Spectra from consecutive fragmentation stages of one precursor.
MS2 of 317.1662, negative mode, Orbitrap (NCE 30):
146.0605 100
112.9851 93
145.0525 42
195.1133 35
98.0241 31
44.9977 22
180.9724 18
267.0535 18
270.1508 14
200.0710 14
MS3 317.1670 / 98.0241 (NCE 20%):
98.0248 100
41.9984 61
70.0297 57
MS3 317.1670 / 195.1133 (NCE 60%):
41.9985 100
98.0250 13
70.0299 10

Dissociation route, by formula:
C18H22FN2O2-, minus C14H18FN gives C4H4NO2-
C18H22FN2O2-, minus C8H7F gives C10H15N2O2-
Determine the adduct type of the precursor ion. [M-H]-
Proposed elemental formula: C18H23FN2O2
Which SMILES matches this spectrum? Cc1cccc(F)c1CNC(=O)C1CC(=O)N(C2CCCC2)C1
